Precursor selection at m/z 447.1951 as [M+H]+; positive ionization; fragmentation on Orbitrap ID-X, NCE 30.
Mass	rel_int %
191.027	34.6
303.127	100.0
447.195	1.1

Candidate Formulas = C31H26O3 (-0.8 ppm), C26H35ClS2 (+2.1 ppm), C24H26N6OS (-2.4 ppm), C26H29F3OS (-2.9 ppm), C16H28ClFN10S (-3.0 ppm); 94 CHNOPSFCl formulas within 5 ppm
Formula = C24H26N6OS
Smiles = Cc1nc(-n2cccc2)sc1C(=O)N1CCN(CCn2ccnc2-c2ccccc2)CC1
